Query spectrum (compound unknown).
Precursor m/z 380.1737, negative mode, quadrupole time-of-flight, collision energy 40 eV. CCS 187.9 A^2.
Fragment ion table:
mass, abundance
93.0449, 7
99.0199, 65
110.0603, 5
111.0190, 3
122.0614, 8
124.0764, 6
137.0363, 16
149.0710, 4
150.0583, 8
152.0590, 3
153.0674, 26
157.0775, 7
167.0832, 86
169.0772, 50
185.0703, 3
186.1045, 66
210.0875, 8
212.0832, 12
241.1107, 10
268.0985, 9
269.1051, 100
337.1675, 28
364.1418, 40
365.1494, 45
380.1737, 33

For [M-H]- the neutral molecule weighs 380.1737 + 1.0073 = 381.1810.
Only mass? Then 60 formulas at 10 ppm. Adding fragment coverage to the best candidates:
C11H25FN9O3P +2.0 ppm, 90%
C20H23N5O3 +2.3 ppm, 95%
C15H24ClN9O +4.6 ppm, 84%
C14H24N9O2P +5.0 ppm, 95%
Coverage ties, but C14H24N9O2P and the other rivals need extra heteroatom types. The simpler C20H23N5O3 is right (+2.3 ppm; RDBE 12).
Interpreting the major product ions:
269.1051 C14H13N4O2-, loss of C6H9NO
186.1045 C11H12N3-, loss of C9H10N2O3
169.0772 C11H9N2-, loss of C9H13N3O3
167.0832 C8H11N2O2-, loss of C12H11N3O
99.0199 C3H3N2O2-, loss of C17H19N3O
Substructures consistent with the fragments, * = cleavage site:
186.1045 *NCCc1cnn(-c2ccccc2)c1
169.0772 *CCc1cnn(-c2ccccc2)c1
167.0832 *CN1C(=O)NC(C)(C2CC2)C1=O
Compound: 2-(4-cyclopropyl-4-methyl-2,5-dioxoimidazolidin-1-yl)-N-[2-(1-phenyl-1H-pyrazol-4-yl)ethyl]acetamide. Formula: C20H23N5O3. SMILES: N1(CC(=O)NCCc2cnn(-c3ccccc3)c2)C(=O)NC(C)(C2CC2)C1=O.
